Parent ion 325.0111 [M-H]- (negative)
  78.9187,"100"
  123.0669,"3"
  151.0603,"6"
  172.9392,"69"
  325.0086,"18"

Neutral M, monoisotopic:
326.0179
Neutral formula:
C12H12BrFN4O
Key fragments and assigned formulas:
172.9392 C6H3BrF-; 151.0603 C6H7N4O-; 123.0669 C5H7N4-; 78.9187 Br-
Characteristic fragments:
78.9187 = bromide
What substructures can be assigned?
amide; benzene ring; aryl fluoride; aryl bromide
Report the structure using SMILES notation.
n1(CC)cnnc1CNC(=O)c1cc(Br)ccc1F
Name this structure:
5-bromo-N-[(4-ethyl-4H-1,2,4-triazol-3-yl)methyl]-2-fluorobenzamide
MS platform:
Bruker timsTOF Pro 2
Collision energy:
stepped 20/40/60 eV
Collision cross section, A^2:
164.6
